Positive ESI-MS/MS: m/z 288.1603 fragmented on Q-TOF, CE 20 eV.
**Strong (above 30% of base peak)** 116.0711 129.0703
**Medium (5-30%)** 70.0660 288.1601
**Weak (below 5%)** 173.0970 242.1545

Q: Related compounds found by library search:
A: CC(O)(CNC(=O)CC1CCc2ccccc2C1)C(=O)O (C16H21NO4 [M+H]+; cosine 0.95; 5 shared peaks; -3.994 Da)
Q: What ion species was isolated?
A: [M+H]+
Q: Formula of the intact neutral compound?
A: C17H21NO3
Q: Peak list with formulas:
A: 129.0703 C10H9+; 116.0711 C5H10NO2+; 70.0660 C4H8N+
Q: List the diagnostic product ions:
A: 70.0660 = pyrrolinium (proline/pyrrolidine immonium)
Q: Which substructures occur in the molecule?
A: carboxylic acid; amide; benzene ring; pyrrolidine
Q: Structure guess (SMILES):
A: O=C(O)C1CCCN1C(=O)CC1CCc2ccccc2C1
